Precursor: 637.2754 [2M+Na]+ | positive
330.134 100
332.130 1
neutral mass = 307.1433
formula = C17H17N5O
instrument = Bruker timsTOF Pro 2
collision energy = 40 eV
ccs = 275.6
